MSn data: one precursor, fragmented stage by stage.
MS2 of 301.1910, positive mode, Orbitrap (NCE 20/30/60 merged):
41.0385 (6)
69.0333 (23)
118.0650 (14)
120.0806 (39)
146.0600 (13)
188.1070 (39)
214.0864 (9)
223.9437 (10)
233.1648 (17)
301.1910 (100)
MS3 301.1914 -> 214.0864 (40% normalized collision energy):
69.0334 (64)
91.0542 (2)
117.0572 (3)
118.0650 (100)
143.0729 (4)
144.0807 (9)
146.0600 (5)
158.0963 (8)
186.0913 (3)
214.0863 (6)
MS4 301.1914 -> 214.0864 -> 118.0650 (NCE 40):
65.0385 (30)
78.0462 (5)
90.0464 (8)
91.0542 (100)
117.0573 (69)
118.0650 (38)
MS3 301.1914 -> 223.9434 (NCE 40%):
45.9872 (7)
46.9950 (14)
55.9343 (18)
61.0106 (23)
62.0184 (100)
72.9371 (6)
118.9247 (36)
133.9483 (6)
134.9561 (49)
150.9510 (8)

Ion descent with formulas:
C18H25N2O2+ -(C5H13N)-> C13H12NO2+ -(C5H4O2)-> C8H8N+
Q: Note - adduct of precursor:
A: [M+H]+
Q: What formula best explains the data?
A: C18H24N2O2
Q: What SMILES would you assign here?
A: CC(C)CCNC(=O)c1cccc2c1CCN2C(=O)C1CC1
Q: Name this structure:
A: 1-CYCLOPROPANECARBONYL-N-(3-METHYLBUTYL)-2,3-DIHYDRO-1H-INDOLE-4-CARBOXAMIDE
